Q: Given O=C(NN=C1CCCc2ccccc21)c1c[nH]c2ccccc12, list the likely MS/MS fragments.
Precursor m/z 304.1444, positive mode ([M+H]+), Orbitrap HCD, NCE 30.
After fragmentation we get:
117.070;92, 118.065;406, 144.044;423, 144.081;1000, 161.071;106, 161.107;414, 187.086;728, 304.145;277
